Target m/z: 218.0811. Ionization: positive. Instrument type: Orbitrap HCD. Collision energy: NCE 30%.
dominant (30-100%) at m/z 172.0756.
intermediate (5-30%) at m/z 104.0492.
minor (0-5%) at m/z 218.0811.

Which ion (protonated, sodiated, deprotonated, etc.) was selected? [M+H]+. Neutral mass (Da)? 217.0739. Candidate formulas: C12H11NO3 (-0.3 ppm), C10H13F2NS (+0.7 ppm), C7H12ClN5O (+3.6 ppm), C6H12N5O2P (+4.4 ppm), C7H14F3NOS (-4.6 ppm). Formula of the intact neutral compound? C12H11NO3. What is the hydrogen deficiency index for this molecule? 8. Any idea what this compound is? 2-(5-methyl-2-phenyl-1,3-oxazol-4-yl)acetic acid. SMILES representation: Cc1oc(-c2ccccc2)nc1CC(=O)O.
